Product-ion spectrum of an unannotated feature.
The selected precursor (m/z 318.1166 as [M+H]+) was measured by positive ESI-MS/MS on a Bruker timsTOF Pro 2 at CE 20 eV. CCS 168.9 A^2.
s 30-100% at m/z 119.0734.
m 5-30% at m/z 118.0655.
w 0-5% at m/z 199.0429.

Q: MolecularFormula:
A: C17H19NO3S
Q: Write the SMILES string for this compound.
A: CCOc1ccc(S(=O)(=O)N2CCc3ccccc32)cc1C
